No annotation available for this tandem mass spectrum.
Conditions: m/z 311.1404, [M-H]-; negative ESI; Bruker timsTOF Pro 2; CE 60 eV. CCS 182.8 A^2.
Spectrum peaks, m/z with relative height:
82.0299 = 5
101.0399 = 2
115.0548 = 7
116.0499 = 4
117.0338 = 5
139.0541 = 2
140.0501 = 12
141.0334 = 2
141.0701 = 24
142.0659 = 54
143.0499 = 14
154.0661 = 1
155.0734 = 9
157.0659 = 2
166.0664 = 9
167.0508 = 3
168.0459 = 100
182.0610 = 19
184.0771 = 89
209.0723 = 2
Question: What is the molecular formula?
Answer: C18H20N2O3
Question: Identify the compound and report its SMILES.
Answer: Cc1[nH]c(=O)c(C(=O)NCC2CCCO2)cc1-c1ccccc1
